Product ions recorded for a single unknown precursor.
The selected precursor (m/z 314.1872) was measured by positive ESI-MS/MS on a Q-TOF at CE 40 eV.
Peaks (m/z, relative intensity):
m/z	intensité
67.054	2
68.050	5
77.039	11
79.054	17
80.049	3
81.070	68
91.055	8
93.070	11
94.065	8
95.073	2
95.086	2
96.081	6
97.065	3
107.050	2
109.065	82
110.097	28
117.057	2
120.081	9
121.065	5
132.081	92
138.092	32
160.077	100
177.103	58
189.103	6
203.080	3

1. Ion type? [M+H]+
2. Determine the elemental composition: C18H23N3O2
3. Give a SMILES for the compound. NC(=O)C1Cc2ccccc2N(C(=O)C2CC23CCNCC3)C1
4. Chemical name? 1-{6-azaspiro[2.5]octane-1-carbonyl}-1,2,3,4-tetrahydroquinoline-3-carboxamide
